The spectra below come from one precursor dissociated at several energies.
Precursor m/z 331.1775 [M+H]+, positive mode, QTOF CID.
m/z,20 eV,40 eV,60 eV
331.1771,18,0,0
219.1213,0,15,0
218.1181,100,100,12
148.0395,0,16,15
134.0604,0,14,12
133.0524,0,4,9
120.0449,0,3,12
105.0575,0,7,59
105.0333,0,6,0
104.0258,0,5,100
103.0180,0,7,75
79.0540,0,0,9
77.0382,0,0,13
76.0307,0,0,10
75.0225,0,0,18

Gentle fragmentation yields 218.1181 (C13H16NO2+) as the main ion, while stronger fragmentation makes 104.0258 (C5H2N3+) the main ion.
Proposed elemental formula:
C17H22N4O3
Candidate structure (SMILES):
CC(C)(C)CNC(=O)c1ccc(C(=O)NCCc2ncon2)cc1
